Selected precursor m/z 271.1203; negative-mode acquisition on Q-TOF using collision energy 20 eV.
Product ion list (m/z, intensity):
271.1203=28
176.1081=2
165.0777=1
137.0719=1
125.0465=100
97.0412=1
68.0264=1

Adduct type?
[M-H]-
Neutral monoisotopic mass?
272.1273
Calculated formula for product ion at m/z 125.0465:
C4H5N4O-
State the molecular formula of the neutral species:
C14H16N4O2
Predicted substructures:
amide, benzene ring
Canonical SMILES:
O=C(c1c[nH]nn1)N(C)C(C)C1Cc2ccccc2O1
